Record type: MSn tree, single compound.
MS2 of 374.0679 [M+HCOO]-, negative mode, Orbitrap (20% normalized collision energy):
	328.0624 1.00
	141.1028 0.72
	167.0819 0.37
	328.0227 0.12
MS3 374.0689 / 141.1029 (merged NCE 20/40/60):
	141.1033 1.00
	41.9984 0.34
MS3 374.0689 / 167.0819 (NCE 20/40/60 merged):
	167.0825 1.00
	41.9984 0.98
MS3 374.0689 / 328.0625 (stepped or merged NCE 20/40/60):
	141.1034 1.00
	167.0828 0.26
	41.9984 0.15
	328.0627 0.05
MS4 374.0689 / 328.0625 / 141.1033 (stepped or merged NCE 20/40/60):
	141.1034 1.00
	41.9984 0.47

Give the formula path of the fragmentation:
C15H18Cl2N3O4-, minus C8H5Cl2NO3 gives C7H13N2O-
C15H18Cl2N3O4-, minus C7H7Cl2NO2 gives C8H11N2O2-
C15H18Cl2N3O4-, minus CH2O2 gives C14H16Cl2N3O2-, minus C7H3Cl2NO gives C7H13N2O-
1. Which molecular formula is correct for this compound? C14H17Cl2N3O2
2. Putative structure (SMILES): O=C(NNC(=O)C1CCCCC1)Nc1ccc(Cl)c(Cl)c1
3. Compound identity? 2-(cyclohexylcarbonyl)-N-(3,4-dichlorophenyl)hydrazinecarboxamide
